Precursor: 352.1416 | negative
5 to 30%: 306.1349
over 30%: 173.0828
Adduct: [M+HCOO]-
Neutral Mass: 307.1433
Formula: C17H17N5O
Fragments: 306.1349 C17H16N5O-; 173.0828 C9H9N4-
Name: DDX3-IN-1
Smiles: Cc1cn(-c2ccc(NC(=O)Nc3ccccc3C)cc2)nn1
Instrument: Orbitrap ID-X
Collision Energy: NCE 15
